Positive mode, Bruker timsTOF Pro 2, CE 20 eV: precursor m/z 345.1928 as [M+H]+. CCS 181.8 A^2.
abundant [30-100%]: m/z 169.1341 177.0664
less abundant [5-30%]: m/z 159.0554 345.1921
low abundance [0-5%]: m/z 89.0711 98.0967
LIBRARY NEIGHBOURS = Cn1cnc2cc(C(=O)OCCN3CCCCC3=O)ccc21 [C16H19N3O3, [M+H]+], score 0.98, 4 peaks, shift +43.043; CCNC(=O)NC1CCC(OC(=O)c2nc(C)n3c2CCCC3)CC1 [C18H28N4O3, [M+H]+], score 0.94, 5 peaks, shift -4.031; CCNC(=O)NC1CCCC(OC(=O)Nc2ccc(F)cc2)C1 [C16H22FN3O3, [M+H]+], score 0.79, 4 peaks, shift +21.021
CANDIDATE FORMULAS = C18H24N4O3 (+2.0 ppm), C18H32O2S2 (+3.3 ppm), C14H28F3N2O2P (+4.3 ppm), C10H29ClN8OS (-5.3 ppm), C17H28O7 (+5.9 ppm); 43 CHNOPSFCl formulas within 10 ppm
FORMULA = C18H24N4O3
FRAGMENTS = 177.0664 C9H9N2O2+, 169.1341 C9H17N2O+, 159.0554 C9H7N2O+
SMILES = CCNC(=O)NC1CCC(OC(=O)c2cn3ccc(C)cc3n2)CC1
